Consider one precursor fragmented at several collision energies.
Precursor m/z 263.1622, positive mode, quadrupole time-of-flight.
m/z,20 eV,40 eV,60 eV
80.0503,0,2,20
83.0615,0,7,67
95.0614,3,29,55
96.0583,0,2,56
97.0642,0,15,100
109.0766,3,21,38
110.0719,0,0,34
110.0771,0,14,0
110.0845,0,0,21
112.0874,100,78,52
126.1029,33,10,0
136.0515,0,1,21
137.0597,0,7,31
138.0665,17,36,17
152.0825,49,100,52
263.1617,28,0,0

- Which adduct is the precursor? [M+H]+
- Identify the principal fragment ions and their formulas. 152.0825 C7H10N3O+, 138.0665 C6H8N3O+, 136.0515 C6H6N3O+, 126.1029 C6H12N3+, 112.0874 C5H10N3+, 110.0845 C6H10N2+, 110.0719 C5H8N3+, 109.0766 C6H9N2+
- Based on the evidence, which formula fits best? C12H18N6O
- Molecular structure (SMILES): Cn1nc(NC(=O)Nc2c(C)nn(C)c2C)cc1C
